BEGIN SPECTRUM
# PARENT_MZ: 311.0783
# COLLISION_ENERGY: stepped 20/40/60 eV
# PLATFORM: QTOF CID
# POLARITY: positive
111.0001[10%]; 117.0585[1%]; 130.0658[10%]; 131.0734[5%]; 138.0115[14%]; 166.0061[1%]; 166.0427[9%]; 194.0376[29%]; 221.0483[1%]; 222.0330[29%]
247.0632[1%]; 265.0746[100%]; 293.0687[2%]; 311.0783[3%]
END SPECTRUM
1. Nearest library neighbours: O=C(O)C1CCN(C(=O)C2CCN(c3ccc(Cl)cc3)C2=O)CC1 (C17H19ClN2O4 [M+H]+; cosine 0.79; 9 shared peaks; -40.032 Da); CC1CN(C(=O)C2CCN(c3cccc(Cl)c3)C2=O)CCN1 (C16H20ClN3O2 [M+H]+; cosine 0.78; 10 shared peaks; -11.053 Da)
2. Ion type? [M+H]+
3. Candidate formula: C14H15ClN2O4
4. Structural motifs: carboxylic acid; amide; lactam; benzene ring; aryl chloride
5. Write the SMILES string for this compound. CC(NC(=O)C1CCN(c2cccc(Cl)c2)C1=O)C(=O)O
